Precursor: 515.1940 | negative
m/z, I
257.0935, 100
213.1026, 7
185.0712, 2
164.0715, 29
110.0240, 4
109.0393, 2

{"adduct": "[2M-H]-", "formula": "C14H14N2O3", "precursor_ion": "C28H27N4O6-", "fragments": "257.0935 C14H13N2O3-, 213.1026 C13H13N2O-, 164.0715 C9H10NO2-", "smiles": "O=C(O)CCc1ccc(NC(=O)c2ccc[nH]2)cc1", "instrument": "Bruker timsTOF Pro 2", "collision_energy": "40 eV", "ccs": "218.7"}
